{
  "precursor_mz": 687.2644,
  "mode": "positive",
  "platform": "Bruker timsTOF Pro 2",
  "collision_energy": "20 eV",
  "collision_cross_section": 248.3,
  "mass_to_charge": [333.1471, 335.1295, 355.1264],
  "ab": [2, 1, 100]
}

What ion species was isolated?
[2M+Na]+
Exact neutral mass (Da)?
332.1372
Molecular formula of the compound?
C17H20N2O5
Ion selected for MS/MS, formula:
C34H40N4NaO10+
